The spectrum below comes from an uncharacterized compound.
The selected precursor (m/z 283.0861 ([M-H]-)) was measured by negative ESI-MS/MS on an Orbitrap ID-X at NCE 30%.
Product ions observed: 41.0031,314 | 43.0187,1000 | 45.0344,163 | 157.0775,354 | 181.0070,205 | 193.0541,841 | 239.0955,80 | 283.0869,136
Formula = C13H17ClN2O3
Smiles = CCOC1CCCN(c2ncc(C(=O)O)cc2Cl)C1
